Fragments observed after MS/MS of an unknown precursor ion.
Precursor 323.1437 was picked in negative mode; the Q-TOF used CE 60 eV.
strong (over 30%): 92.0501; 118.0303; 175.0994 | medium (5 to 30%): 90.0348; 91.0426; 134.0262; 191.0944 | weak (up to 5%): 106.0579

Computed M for [M-H]-: 323.1437 + 1.0073 = 324.1510
39 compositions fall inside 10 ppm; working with C16H24N2O3S (+0.7 ppm; RDBE 6).
Fragment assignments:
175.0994 C11H13NO-, loss of C5H10NO2S
118.0303 C7H4NO-, loss of C9H19NO2S
92.0501 C6H6N-, loss of C10H17NO3S
91.0426 C6H5N-, loss of C10H18NO3S
90.0348 C6H4N-, loss of C10H19NO3S
Here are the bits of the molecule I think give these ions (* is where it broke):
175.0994 *c1ccc(NC(=O)CC(C)C)cc1
118.0303 *C(=O)Nc1ccc(*)cc1
92.0501 *Nc1ccc(*)cc1
91.0426 *Nc1ccc(*)cc1
The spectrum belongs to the C16H24N2O3S compound CC(C)CC(=O)Nc1ccc(S(=O)(=O)NC2CCCC2)cc1.
